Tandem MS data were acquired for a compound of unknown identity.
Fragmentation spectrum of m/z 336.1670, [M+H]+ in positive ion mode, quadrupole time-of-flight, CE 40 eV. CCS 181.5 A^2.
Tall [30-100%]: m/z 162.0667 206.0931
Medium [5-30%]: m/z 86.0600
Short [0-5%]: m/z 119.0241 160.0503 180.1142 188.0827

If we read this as [M+H]+, the neutral should be 336.1670 - 1.0073 = 335.1597 Da.
Searched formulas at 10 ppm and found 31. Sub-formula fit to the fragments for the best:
C15H21N5O4 +1.1 ppm, 100%
C12H22FN5O5 -2.3 ppm, 66%
C13H18FN9O -6.3 ppm, 100%
C15H21F4N3O -7.0 ppm, 64%
C15H22ClN7 -8.3 ppm, 100%
The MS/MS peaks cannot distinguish C15H21N5O4 from C15H22ClN7. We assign C15H21N5O4 (+1.1 ppm error, RDBE 8).
Proposed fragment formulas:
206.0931 C10H12N3O2+, loss of C5H10N2O2
188.0827 C10H10N3O+, loss of C5H12N2O3
162.0667 C8H8N3O+, loss of C7H14N2O3
86.0600 C4H8NO+, loss of C11H14N4O3
Fragment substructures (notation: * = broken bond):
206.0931 *C(=O)Nc1ccc(N2CCOCC2)nc1
86.0600 *N1CCOCC1
Conclusion: N4-[6-(morpholin-4-yl)pyridin-3-yl]morpholine-2,4-dicarboxamide, C15H21N5O4, NC(=O)C1CN(C(=O)Nc2ccc(N3CCOCC3)nc2)CCO1.
